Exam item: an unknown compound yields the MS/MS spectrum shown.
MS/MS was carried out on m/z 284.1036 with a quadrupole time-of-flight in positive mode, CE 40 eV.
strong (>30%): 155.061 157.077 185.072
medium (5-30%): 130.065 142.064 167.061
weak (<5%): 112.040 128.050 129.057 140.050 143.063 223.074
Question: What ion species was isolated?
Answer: [M+H]+
Question: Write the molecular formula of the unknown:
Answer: C15H13N3O3
Question: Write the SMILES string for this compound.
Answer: Cc1cc(OCC(=O)Nc2cccc3cccnc23)no1
Question: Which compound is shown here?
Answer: 2-[(5-methyl-1,2-oxazol-3-yl)oxy]-N-(quinolin-8-yl)acetamide
